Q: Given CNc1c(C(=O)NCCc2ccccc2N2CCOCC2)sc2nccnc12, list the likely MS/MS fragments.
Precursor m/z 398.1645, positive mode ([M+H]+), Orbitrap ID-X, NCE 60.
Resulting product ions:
- tall, above 30% of base peak: 164.0278 [C7H6N3S+]; 192.0227 [C8H6N3OS+]
- medium, 5-30%: 137.0169 [C6H5N2S+]; 144.0809 [C10H10N+]; 146.0966 [C10H12N+]; 190.1228 [C12H16NO+]
- short, below 5%: 162.0121 [C7H4N3S+]; 174.0122 [C8H4N3S+]
